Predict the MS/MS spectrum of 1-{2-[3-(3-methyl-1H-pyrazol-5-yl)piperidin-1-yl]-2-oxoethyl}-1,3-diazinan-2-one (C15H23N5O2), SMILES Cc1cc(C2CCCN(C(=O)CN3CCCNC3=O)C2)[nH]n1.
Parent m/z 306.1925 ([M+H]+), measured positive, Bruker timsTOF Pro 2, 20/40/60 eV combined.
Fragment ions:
| ProductMz | Height | annotation |
| ----- | ----- | ----- |
| 95.0610 | 0.05 | C5H7N2+ |
| 97.0766 | 0.08 | C5H9N2+ |
| 113.0715 | 0.39 | C5H9N2O+ |
| 137.1079 | 0.05 | C8H13N2+ |
| 141.0664 | 0.18 | C6H9N2O2+ |
| 149.1077 | 0.03 | C9H13N2+ |
| 166.1345 | 1.00 | C9H16N3+ |
CCS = 168.0
